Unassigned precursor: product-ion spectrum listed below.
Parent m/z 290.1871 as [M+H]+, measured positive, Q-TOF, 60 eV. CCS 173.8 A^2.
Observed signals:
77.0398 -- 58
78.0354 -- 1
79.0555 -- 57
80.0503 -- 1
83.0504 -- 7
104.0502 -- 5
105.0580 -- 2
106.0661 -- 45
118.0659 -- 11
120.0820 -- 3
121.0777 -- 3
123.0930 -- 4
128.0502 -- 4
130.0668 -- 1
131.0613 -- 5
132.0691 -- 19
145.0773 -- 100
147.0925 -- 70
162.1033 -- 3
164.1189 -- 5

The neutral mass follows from [M+H]+ as 290.1871 - 1.0073 = 289.1798 Da.
10 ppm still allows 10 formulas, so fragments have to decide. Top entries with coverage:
C9H23N9S +0.4 ppm, 44%
C16H23N3O2 +2.8 ppm, 100%
C9H20FN9O +8.1 ppm, 51%
C11H21F2N7 -9.8 ppm, 49%
The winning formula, C16H23N3O2, shows a +2.8 ppm deviation and RDBE 7.
Peak-by-peak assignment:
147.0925 C9H11N2+, loss of C7H13NO2
145.0773 C9H9N2+, loss of C7H15NO2
132.0691 C8H8N2+, loss of C8H16NO2
118.0659 C8H8N+, loss of C8H16N2O2
106.0661 C7H8N+, loss of C9H16N2O2
79.0555 C6H7+, loss of C10H17N3O2
77.0398 C6H5+, loss of C10H19N3O2
Formula C16H23N3O2 - structure C1CC(CC(=O)NC2CCCc3nc(C)ncc32)CCO1.
